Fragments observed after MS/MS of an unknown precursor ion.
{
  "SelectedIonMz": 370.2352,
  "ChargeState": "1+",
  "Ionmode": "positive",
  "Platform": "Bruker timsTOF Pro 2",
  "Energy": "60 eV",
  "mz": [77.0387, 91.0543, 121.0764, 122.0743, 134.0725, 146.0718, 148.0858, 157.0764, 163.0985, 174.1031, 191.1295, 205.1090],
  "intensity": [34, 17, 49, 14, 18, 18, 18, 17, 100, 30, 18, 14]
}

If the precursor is [M+H]+, then M = 370.2352 - 1.0073 = 369.2279 Da.
Mass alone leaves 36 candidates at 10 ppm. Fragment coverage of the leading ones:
C19H27N7O +0.6 ppm, 100%
C16H28FN7O2 -2.5 ppm, 95%
C17H32N5O2P -3.9 ppm, 95%
C16H31N7OS -8.5 ppm, 95%
C19H27N7O accounts for the largest share of fragment intensity and is selected (+0.6 ppm, RDBE 10).
Assigned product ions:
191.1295 C10H15N4+, loss of C9H13N3O
174.1031 C10H12N3+, loss of C9H16N4O
163.0985 C8H11N4+, loss of C11H17N3O
148.0858 C8H10N3+, loss of C11H18N4O
146.0718 C8H8N3+, loss of C11H20N4O
134.0725 C7H8N3+, loss of C12H20N4O
121.0764 C7H9N2+, loss of C12H19N5O
Which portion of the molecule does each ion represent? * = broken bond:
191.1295 *NC1CCN(c2nc(*)nc(C)c2C)C1
174.1031 *c1nc(C)c(C)c(N2CCC(*)C2)n1
163.0985 *c1cc(CNC2CCN(*)C2)n[nH]1
148.0858 *C(*)NCc1cc(C2CC2)[nH]n1
Candidate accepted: CNC(=O)c1nc(C)c(C)c(N2CCC(NCc3cc(C4CC4)[nH]n3)C2)n1, C19H27N7O.
The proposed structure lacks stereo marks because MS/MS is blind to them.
